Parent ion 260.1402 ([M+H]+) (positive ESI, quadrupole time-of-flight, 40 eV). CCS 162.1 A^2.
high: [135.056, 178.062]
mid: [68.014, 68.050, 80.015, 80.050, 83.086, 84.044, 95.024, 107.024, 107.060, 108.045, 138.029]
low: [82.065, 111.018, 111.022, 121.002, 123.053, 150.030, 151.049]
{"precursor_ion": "C14H18N3O2+", "formula": "C14H17N3O2", "smiles": "C1(Cn2c(=O)c(C#N)cn(C3CC3)c2=O)CCCC1", "name": "3-(cyclopentylmethyl)-1-cyclopropyl-2,4-dioxo-1,2,3,4-tetrahydropyrimidine-5-carbonitrile"}
